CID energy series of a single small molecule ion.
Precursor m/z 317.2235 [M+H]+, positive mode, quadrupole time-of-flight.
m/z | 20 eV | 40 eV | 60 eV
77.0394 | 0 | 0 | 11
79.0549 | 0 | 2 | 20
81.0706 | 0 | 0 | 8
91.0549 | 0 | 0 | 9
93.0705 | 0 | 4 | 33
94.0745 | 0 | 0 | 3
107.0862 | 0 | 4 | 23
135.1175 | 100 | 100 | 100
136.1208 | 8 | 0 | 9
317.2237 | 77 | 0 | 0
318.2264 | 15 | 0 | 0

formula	C19H28N2O2
smiles	N#CCCN(C(=O)C1CCCOC1)C12CC3CC(CC(C3)C1)C2
